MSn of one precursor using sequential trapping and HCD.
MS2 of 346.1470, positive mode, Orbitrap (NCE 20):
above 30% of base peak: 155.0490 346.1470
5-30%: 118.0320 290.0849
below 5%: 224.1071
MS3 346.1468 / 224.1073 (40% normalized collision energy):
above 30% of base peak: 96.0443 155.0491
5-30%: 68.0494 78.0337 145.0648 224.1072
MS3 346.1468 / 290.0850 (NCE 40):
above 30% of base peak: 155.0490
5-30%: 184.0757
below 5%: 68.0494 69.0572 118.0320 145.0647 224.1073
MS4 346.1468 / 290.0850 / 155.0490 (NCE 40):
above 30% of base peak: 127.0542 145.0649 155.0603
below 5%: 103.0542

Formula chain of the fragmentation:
C19H24NO3S+, minus C4H10O2S gives C15H14NO+
C19H24NO3S+, minus C4H8 gives C15H16NO3S+, minus C4H9NO2S gives C11H7O+
adduct	[M+H]+
formula	C19H23NO3S
smiles	CC(C)(C)S(=O)(=O)C1CCN(C(=O)c2ccc3ccccc3c2)C1
